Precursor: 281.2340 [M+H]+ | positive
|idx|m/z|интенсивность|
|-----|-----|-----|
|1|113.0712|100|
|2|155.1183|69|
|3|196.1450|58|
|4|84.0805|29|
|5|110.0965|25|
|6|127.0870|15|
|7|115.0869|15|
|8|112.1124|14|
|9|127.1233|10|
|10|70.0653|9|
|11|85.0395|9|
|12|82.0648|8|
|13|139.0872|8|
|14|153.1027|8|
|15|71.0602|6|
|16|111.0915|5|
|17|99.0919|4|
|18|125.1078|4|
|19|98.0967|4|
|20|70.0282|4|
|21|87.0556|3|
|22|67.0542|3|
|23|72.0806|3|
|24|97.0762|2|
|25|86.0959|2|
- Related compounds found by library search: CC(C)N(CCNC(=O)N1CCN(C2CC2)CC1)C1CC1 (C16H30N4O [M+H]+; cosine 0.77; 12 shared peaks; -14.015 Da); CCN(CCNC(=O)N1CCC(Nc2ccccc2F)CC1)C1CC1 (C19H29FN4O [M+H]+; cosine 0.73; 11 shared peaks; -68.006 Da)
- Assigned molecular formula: C15H28N4O
- Give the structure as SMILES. CCN(CCNC(=O)N1CCN(C2CC2)CC1)C1CC1
- What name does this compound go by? 4-cyclopropyl-N-{2-[cyclopropyl(ethyl)amino]ethyl}piperazine-1-carboxamide
- Which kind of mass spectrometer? Bruker timsTOF Pro 2
- Collision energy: 40 eV
- CCS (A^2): 172.2
